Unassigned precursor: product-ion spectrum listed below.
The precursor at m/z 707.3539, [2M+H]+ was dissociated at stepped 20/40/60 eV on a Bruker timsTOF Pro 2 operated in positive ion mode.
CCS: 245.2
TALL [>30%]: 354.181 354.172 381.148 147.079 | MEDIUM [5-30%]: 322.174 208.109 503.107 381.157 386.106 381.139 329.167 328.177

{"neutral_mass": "353.1739", "precursor_ion": "C40H47N6O6+", "formula": "C20H23N3O3", "groups": "amide, benzene ring, pyrrolidine", "smiles": "c1cccc2c1OCCCC2NC(=O)c1c[nH]c(C(=O)N2CCCC2)c1"}
